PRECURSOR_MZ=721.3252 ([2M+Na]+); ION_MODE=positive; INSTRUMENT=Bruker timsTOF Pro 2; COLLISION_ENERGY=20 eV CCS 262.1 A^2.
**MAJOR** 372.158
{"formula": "C22H23NO3", "fragments": "372.158 C22H23NNaO3+"}
